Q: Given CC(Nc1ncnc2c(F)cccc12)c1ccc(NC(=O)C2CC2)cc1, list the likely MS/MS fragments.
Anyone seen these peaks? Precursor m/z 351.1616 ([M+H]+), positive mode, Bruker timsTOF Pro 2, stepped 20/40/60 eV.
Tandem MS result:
strong (>30%): 120.082 164.063 [C8H7FN3+] 188.108 [C12H14NO+]
medium (5-30%): 147.037 [C8H4FN2+]
weak (<5%): 69.034 [C4H5O+] 103.055
